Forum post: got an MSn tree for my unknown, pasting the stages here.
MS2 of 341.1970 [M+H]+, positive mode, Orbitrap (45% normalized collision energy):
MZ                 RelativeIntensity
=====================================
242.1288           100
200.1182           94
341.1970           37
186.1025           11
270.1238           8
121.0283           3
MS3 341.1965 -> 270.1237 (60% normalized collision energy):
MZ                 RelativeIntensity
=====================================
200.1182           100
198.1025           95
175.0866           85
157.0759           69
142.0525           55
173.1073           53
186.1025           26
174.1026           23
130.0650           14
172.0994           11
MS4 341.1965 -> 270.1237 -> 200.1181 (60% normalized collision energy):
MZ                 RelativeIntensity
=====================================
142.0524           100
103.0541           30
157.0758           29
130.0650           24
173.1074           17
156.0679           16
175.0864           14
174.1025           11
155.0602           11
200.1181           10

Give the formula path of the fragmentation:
C19H25N4O2+ -(C4H9N)-> C15H16N3O2+ -(C3H2O2)-> C12H14N3+
Formula: C19H24N4O2
Smiles: Cc1cc(C)c2ccc(N3CCOC(C(=O)N4CCCC4)C3)nc2n1
